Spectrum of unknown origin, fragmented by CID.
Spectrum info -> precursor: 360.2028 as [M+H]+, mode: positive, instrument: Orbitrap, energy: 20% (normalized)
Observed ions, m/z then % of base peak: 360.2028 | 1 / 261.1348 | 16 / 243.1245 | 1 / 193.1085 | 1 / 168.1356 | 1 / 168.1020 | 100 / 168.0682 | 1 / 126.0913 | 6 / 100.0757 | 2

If [M+H]+ is correct, the neutral compound is 360.2028 - 1.0073 = 359.1955 Da.
Note: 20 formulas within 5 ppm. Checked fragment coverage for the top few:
C18H25N5O3 -0.6 ppm, 99%
C18H33NO2S2 +0.7 ppm, 99%
C12H26N9O2P +2.3 ppm, 99%
C15H26FN5O4 -3.8 ppm, 86%
Fragment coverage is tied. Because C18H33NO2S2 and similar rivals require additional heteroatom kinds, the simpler C18H25N5O3 is chosen (-0.6 ppm; RDBE 9).
Product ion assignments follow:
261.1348 C13H17N4O2+, loss of C5H9NO
168.1020 C9H14NO2+, loss of C9H12N4O
126.0913 C7H12NO+, loss of C11H14N4O2
Final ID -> Cc1cc2c(c(NC(=O)CC(C)N3CCCCC3=O)nn2C)c(=O)n1C | C18H25N5O3
